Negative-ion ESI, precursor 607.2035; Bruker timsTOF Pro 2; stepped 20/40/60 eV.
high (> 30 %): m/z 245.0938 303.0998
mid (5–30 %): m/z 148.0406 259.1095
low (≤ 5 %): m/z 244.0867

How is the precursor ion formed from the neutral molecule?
[2M-H]-
Molecule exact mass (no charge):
304.1059
Which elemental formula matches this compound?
C15H16N2O5
Product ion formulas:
303.0998 C15H15N2O5-; 259.1095 C14H15N2O3-; 245.0938 C13H13N2O3-; 148.0406 C8H6NO2-
Resolved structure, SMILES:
Cc1nc(C)c(C(=O)Nc2ccc(OCC(=O)O)cc2C)o1
